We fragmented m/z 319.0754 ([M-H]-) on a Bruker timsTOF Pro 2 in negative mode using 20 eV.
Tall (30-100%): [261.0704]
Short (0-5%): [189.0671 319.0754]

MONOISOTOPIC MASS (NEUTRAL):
320.0831
Molecular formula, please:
C15H16N2O4S
Which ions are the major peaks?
261.0704 C13H13N2O2S-
Name:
2-{3-[ethyl(4-methyl-1,3-thiazol-2-yl)carbamoyl]phenoxy}acetic acid
Elucidated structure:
CCN(C(=O)c1cccc(OCC(=O)O)c1)c1nc(C)cs1
